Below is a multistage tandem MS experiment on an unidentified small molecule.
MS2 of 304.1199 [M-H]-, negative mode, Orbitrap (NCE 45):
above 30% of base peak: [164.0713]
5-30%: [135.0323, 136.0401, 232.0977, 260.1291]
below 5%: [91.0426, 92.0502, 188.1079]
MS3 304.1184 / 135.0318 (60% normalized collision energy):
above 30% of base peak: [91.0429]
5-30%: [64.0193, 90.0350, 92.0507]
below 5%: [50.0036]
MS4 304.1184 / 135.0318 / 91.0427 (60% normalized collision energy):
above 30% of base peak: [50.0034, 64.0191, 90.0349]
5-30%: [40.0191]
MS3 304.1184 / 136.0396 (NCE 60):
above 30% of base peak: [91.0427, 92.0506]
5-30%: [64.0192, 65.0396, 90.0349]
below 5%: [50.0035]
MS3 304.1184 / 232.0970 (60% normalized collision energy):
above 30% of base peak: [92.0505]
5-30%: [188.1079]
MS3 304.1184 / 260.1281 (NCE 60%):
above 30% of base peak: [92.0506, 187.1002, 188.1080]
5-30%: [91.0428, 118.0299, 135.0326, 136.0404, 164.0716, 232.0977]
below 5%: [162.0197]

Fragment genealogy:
C16H18NO5-, minus C9H13O3 gives C7H5NO2-, minus CO2 gives C6H5N-
C16H18NO5-, minus C9H12O3 gives C7H6NO2-
C16H18NO5-, minus C3H4O2 gives C13H14NO3-
C16H18NO5-, minus CO2 gives C15H18NO3-
Provide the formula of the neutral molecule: C16H19NO5
Tentative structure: CCOC(=O)c1ccc(NC(=O)C2CCC(C(=O)O)C2)cc1
